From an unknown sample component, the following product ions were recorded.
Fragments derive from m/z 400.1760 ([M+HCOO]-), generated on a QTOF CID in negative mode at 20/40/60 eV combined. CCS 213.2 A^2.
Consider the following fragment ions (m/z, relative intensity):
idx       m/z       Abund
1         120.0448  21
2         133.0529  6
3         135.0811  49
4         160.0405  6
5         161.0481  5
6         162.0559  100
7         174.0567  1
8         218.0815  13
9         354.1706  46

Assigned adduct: [M+HCOO]-. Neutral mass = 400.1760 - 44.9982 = 355.1778 Da.
44 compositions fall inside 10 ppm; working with C21H25NO4 (-1.6 ppm; RDBE 10).
My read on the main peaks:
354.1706 C21H24NO4-, loss of formic acid from the adduct (CH2O2)
218.0815 C12H12NO3-, loss of C10H14O3
162.0559 C9H8NO2-, loss of C13H18O4
160.0405 C9H6NO2-, loss of C13H20O4
135.0811 C9H11O-, loss of C13H15NO5
133.0529 C8H7NO-, loss of C14H19O5
120.0448 C7H6NO-, loss of C15H20O5
Here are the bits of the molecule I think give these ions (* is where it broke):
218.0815 *CC(O)COc1ccc2c(c1)NC(=O)CC2
162.0559 *Oc1ccc2c(c1)NC(=O)CC2
160.0405 *Oc1ccc2c(c1)NC(=O)CC2
135.0811 *Oc1ccccc1C(C)C
Answer: C21H25NO4, CC(C)c1ccccc1OCC(O)COc1ccc2c(c1)NC(=O)CC2
